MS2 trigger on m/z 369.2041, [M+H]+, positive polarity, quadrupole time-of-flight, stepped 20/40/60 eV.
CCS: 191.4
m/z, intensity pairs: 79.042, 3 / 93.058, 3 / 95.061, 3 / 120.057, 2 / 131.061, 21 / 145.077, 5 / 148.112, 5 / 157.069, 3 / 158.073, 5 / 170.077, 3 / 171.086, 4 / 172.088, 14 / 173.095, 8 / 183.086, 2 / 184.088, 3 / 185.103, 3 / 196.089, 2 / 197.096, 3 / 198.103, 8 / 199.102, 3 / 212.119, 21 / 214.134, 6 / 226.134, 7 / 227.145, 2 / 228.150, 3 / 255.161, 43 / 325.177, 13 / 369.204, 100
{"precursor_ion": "C19H25N6O2+", "formula": "C19H24N6O2", "rdbe": "11", "groups": "methoxy, tertiary amine, pyridine, pyrazole", "smiles": "COCc1noc(CN2Cc3cnn(-c4ccncc4)c3CC(C)(C)C2)n1"}
